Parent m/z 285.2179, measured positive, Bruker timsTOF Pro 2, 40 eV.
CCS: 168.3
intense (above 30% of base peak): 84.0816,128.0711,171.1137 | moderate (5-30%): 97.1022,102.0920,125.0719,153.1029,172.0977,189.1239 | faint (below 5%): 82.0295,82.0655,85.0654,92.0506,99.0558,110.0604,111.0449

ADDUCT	[M+H]+
FORMULA	C15H28N2O3
SMILES	C1CC(O)CN(C(=O)NCCOC2CCCCC2C)C1
